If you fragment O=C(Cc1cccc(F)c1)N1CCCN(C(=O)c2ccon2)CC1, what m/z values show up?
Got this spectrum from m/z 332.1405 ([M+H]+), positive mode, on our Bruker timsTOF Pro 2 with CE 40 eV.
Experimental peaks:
+++ (>30%): m/z 109.045	125.035	153.066	196.108
++ (5-30%): m/z 82.029	96.008	99.092	127.087	139.050	179.082
+ (<5%): m/z 84.081	151.050	178.098
Ion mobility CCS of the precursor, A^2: 169.2
